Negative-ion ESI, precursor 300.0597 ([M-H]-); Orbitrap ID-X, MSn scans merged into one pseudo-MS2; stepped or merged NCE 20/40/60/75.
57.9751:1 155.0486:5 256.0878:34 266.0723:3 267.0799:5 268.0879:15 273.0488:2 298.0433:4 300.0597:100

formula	C18H11N3S
smiles	N#Cc1c(-c2ccccc2)cc(=S)n2c1[nH]c1ccccc12
name	3-phenyl-1-thioxo-1,5-dihydropyrido[1,2-a]benzimidazole-4-carbonitrile
